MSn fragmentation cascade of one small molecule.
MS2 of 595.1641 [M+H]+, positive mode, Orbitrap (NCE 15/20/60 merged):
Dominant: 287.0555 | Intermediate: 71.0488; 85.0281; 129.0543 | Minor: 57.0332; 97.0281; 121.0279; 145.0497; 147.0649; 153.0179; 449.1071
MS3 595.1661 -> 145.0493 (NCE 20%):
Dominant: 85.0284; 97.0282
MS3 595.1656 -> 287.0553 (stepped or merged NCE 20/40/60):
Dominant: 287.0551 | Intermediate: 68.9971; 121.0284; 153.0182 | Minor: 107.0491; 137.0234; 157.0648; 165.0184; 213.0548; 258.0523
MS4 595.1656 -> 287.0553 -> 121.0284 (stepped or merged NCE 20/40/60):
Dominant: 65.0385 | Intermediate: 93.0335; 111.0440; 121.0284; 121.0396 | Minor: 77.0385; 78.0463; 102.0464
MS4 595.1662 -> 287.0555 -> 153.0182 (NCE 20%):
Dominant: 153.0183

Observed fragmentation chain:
C27H31O15+ -(C21H22O11)-> C6H9O4+
C27H31O15+ -(C12H20O9)-> C15H11O6+ -(C8H6O4)-> C7H5O2+
C27H31O15+ -(C12H20O9)-> C15H11O6+ -(C8H6O2)-> C7H5O4+
{"formula": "C27H30O15", "class": "Flavonoid glycosides", "smiles": "c1(O)cc(O)cc2oc(-c3ccc(O)cc3)c(OC3OC(COC4OC(C)C(O)C(O)C4O)C(O)C(O)C3O)c(=O)c12", "name": "Nicotiflorin", "reported_from": "Ginkgo biloba, Camellia sinensis and 136 more"}
